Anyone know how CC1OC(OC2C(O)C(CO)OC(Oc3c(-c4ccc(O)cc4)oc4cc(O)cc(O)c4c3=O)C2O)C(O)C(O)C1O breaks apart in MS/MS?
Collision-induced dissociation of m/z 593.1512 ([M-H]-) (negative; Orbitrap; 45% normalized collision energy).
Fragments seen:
(151.0034,32) (227.0341,48) (229.0497,53) (255.0288,150) (256.0366,37) (257.0445,63) (284.0312,1000) (285.0390,994)
